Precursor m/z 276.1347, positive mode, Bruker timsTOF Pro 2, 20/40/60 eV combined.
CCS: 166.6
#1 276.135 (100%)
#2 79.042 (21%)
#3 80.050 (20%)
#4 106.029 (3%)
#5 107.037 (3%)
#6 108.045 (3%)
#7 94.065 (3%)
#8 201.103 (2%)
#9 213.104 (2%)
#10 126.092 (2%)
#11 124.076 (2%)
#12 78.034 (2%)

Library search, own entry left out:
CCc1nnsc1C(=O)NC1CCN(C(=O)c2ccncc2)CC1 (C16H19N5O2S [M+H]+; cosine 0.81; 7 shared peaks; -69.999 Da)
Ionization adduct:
[M+H]+
Possible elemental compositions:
C6H19ClFN7O2 (+0.5 ppm), C14H17N3O3 (+1.6 ppm), C11H21ClF3NO (+3.8 ppm), C13H22ClNO3 (-5.1 ppm), C14H17F4N (-8.3 ppm); 16 CHNOPSFCl formulas within 10 ppm
State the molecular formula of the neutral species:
C14H17N3O3
Annotated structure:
NC(=O)C12CCOCC1CN(C(=O)c1ccncc1)C2
